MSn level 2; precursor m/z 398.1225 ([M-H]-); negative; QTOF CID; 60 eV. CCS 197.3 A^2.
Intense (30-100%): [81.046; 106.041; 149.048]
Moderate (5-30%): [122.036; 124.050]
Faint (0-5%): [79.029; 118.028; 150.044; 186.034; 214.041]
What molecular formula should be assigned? C17H17N7O5. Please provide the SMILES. Cn1cc(-c2nc(C3COCCN3C(=O)Nc3cccc([N+](=O)[O-])c3)no2)cn1.
